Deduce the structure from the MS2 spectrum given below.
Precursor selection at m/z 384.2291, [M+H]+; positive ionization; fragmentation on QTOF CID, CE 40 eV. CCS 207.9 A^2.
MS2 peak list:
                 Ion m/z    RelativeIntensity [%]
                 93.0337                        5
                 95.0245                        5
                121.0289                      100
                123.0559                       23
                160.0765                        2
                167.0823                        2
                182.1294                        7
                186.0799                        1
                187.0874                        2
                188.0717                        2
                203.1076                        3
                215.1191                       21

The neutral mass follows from [M+H]+ as 384.2291 - 1.0073 = 383.2218 Da.
Candidates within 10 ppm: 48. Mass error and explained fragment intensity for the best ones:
C15H29N9OS +0.6 ppm, 100%
C22H29N3O3 +2.4 ppm, 100%
C16H30N7O2P +5.1 ppm, 100%
C15H26FN9O2 +6.5 ppm, 100%
Rather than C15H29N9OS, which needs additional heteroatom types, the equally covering C22H29N3O3 is selected (+2.4 ppm, RDBE 10).
Here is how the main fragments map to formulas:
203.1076 C13H15O2+, loss of C9H15N3O
182.1294 C9H16N3O+, loss of C13H14O2
123.0559 C6H7N2O+, loss of C16H23NO2
121.0289 C7H5O2+, loss of C15H25N3O
95.0245 C4H3N2O+, loss of C18H27NO2
93.0337 C6H5O+, loss of C16H25N3O2
We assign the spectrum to 4-[4-(cyclohexyloxy)benzoyl]-2-(1-ethyl-1H-pyrazol-4-yl)morpholine, formula C22H29N3O3, SMILES CCn1cc(C2CN(C(=O)c3ccc(OC4CCCCC4)cc3)CCO2)cn1.
